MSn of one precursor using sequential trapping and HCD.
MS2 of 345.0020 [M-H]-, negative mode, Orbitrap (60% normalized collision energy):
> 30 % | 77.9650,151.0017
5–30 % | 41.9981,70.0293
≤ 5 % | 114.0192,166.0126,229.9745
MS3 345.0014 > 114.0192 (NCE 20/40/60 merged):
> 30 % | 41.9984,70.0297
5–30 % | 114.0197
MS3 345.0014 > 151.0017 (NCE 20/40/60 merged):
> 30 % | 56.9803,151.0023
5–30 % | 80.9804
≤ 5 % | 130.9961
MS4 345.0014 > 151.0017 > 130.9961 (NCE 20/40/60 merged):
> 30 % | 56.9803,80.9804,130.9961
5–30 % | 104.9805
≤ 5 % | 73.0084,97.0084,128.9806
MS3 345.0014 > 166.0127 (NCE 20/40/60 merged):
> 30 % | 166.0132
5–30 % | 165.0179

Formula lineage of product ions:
C12H10FN2O5S2- -(C8H6FNO2S2)-> C4H4NO3-
C12H10FN2O5S2- -(C4H6N2O5S)-> C8H4FS- -(FH)-> C8H3S-
Question: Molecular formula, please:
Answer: C12H11FN2O5S2
Question: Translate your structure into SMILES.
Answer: NC(=O)CC(NS(=O)(=O)c1cc2cc(F)ccc2s1)C(=O)O
